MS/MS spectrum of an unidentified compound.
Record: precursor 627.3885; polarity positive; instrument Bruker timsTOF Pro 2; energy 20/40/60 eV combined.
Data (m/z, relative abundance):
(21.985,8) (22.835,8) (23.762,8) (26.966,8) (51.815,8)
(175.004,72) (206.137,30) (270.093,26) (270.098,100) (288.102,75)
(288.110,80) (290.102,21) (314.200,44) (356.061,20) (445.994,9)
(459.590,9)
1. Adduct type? [2M+H]+
2. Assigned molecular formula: C17H23N5O
3. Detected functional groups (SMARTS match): amide; pyrrolidine
4. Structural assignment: O=C(c1[nH]c(C)cc1C)N1CCCC1Cn1cc(C2CC2)nn1
